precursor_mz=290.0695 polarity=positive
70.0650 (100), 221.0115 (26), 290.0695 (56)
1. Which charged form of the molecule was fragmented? [M+H]+
2. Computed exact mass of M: 289.0618
3. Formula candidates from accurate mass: C14H12ClN3O2 (+1.5 ppm), C9H17F2NO3S2 (+1.5 ppm), C9H15ClF3N3S (-1.8 ppm), C13H12N3O3P (+2.1 ppm), C8H16FNO7S (-3.2 ppm); 21 CHNOPSFCl formulas within 5 ppm
4. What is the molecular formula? C14H12ClN3O2
5. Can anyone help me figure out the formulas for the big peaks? 221.0115 C10H6ClN2O2+, 70.0650 C4H8N+
6. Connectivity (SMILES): o1c2ccc(Cl)cc2c2[nH]c(C3CCCN3)nc(=O)c12
7. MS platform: Orbitrap ID-X
8. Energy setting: 20% (normalized)
